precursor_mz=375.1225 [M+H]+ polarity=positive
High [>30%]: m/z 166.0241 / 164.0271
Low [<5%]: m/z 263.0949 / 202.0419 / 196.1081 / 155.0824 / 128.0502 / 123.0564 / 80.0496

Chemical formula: C18H19ClN4O3
Which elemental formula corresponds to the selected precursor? C18H20ClN4O3+
Structure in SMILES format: COC1CC(c2nnc(C)o2)N(C(=O)Cn2ccc3ccc(Cl)cc32)C1
MS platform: Bruker timsTOF Pro 2
Collision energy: 40 eV
CCS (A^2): 179.3
